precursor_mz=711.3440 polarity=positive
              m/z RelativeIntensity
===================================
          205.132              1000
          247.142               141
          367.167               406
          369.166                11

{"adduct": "[2M+Na]+", "neutral_mass": "344.1770", "formula": "C16H28N2O4S", "fragments": "247.142 C12H20N2NaO2+; 205.132 C10H18N2NaO+", "smiles": "CC(C)(C)S(=O)(=O)CC(=O)N1CCCCC1CN1CCCC1=O", "instrument": "Bruker timsTOF Pro 2", "collision_energy": "60 eV", "ccs": "253.2"}
